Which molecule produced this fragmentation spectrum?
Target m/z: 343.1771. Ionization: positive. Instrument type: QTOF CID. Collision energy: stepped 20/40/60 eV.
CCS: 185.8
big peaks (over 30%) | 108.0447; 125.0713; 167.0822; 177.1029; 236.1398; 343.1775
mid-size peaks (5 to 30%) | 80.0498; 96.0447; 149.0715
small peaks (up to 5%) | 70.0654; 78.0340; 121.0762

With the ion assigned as [M+H]+, the free molecule has mass 343.1771 - 1.0073 = 342.1698.
The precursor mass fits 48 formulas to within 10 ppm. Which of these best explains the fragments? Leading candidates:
C15H23FN4O4 -1.5 ppm, 100%
C18H22N4O3 +1.8 ppm, 100%
C13H23ClN8O +4.4 ppm, 100%
C12H23N8O2P +4.9 ppm, 100%
Result: C18H22N4O3 (+1.8 ppm, RDBE 10). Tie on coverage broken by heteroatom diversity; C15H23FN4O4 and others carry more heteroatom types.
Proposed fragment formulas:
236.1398 C12H18N3O2+, loss of C6H5NO
177.1029 C10H13N2O+, loss of C8H10N2O2
167.0822 C8H11N2O2+, loss of C10H12N2O
149.0715 C8H9N2O+, loss of C10H14N2O2
125.0713 C6H9N2O+, loss of C12H14N2O2
108.0447 C6H6NO+, loss of C12H17N3O2
96.0447 C5H6NO+, loss of C13H17N3O2
Fragment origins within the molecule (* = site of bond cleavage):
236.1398 *N1CCC(Oc2ccnc(CNC(C)=O)c2)C1
177.1029 *C1CCN(C(=O)c2[nH]ccc2C)C1
167.0822 *Oc1ccnc(CNC(C)=O)c1
149.0715 *c1ccnc(CNC(C)=O)c1
Taken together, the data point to CC(=O)NCc1cc(OC2CCN(C(=O)c3[nH]ccc3C)C2)ccn1 (C18H22N4O3).
